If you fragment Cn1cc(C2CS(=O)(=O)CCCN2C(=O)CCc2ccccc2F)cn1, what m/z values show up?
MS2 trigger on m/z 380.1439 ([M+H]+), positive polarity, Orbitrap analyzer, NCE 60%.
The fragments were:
idx|m/z|Relative|annotation
1|213.0692|0.18|C9H13N2O2S+
2|171.0222|0.40|C6H7N2O2S+
3|155.0271|0.04|C6H7N2OS+
4|153.0115|0.03|C6H5N2OS+
5|148.0426|0.08|C5H10NO2S+
6|123.0603|1.00|C8H8F+
7|122.0269|0.13|C3H8NO2S+
8|109.0758|0.26|C6H9N2+
9|109.0447|0.32|C7H6F+
10|108.0680|0.05|C6H8N2+
11|107.0602|0.86|C6H7N2+
12|103.0540|0.47|C8H7+
13|95.0490|0.03|C6H7O+
14|83.0602|0.04|C4H7N2+
15|58.0650|0.06|C3H8N+
16|56.0494|0.11|C3H6N+
